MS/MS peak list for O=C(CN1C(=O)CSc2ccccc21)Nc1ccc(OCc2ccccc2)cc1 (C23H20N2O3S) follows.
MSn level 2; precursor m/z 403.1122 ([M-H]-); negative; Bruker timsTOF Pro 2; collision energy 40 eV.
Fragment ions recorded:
134.024 999 C7H4NO2-
107.037 81 C6H5NO-
312.055 52
164.018 46 C8H6NOS-
106.029 29 C6H4NO-
